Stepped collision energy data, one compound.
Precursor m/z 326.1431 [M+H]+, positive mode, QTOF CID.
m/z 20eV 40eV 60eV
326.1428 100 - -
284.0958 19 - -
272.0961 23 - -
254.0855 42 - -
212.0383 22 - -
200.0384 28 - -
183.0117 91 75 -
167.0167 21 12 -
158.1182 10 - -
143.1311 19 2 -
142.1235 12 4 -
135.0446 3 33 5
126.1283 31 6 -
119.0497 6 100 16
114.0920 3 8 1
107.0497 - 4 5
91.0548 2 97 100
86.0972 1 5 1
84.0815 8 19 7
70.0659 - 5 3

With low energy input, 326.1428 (C16H24NO4S+) is the prominent product ion; with high energy input, 91.0548 (C7H7+) is.
- Which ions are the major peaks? 284.0958 C13H18NO4S+; 272.0961 C12H18NO4S+; 254.0855 C12H16NO3S+; 212.0383 C9H10NO3S+; 200.0384 C8H10NO3S+; 183.0117 C8H7O3S+; 167.0167 C8H7O2S+; 143.1311 C8H17NO+
- So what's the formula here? C16H23NO4S
- Output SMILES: O1C(CC)CN(S(=O)(=O)c2cccc3c2OCC3)CC1CC
- Title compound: 4-(2,3-dihydro-1-benzofuran-7-sulfonyl)-2,6-diethylmorpholine
